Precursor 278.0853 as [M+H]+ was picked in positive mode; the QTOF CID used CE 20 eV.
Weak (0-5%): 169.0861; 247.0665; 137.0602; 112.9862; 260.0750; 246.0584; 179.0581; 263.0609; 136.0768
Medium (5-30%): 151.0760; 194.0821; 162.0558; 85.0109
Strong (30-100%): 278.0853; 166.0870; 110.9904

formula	C14H15NO3S
name	N-(4,5-dimethoxy-2-methylphenyl)thiophene-2-carboxamide
smiles	COc1cc(C)c(NC(=O)c2cccs2)cc1OC
